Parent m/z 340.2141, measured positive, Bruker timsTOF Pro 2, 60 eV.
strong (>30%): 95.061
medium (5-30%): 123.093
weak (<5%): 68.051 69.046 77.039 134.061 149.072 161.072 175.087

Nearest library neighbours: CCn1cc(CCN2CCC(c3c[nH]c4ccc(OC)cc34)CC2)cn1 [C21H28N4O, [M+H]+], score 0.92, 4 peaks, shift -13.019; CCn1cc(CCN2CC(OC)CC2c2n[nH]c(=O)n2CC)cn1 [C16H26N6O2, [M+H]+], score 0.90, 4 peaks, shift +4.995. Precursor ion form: [M+H]+. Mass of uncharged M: 339.2059. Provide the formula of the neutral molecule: C19H25N5O. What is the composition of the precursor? C19H26N5O+. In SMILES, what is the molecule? CCn1cc(CCN2CCN(c3nc4cc(C)ccc4o3)CC2)cn1. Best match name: 2-{4-[2-(1-ethyl-1H-pyrazol-4-yl)ethyl]piperazin-1-yl}-5-methyl-1,3-benzoxazole.
